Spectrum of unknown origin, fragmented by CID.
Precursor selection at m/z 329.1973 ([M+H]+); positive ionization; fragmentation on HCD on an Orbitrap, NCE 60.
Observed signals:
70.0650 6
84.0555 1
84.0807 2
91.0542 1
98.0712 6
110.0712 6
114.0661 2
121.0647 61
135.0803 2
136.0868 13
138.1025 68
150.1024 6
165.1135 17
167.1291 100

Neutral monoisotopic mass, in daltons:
328.1899
Elemental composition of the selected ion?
C18H25N4O2+
m/z 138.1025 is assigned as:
C7H12N3+
Elemental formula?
C18H24N4O2
How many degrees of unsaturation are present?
9
What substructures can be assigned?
amide, methoxy, benzene ring, piperidine
Compound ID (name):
3-(4-METHOXYPHENYL)-1-[3-(5-METHYL-4H-1,2,4-TRIAZOL-3-YL)PIPERIDIN-1-YL]PROPAN-1-ONE
Predicted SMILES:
COc1ccc(CCC(=O)N2CCCC(c3n[nH]c(C)n3)C2)cc1
